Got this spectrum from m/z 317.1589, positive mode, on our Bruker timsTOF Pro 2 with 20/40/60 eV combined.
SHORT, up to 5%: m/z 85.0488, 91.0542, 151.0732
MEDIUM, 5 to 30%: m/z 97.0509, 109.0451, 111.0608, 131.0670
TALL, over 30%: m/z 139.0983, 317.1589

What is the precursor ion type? [M+H]+. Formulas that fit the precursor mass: C10H25ClN4O5 (+0.9 ppm), C14H19F3N4O (+1.7 ppm), C16H25FO3S (+2.5 ppm), C10H21N8O2P (-2.8 ppm), C19H24O2S (+6.1 ppm); 38 CHNOPSFCl formulas within 10 ppm. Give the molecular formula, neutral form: C14H19F3N4O. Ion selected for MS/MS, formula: C14H20F3N4O+. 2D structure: CC1CN(C(=O)C2CCCC(C(F)(F)F)C2)c2ncnn2C1.
